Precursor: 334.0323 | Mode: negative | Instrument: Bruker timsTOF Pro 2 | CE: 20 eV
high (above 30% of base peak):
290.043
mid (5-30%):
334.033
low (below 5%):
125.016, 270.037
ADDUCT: [M-H]-
FORMULA: C13H15ClFNO4S
SMILES: CC1CCC(C(=O)O)CN1S(=O)(=O)c1cccc(Cl)c1F
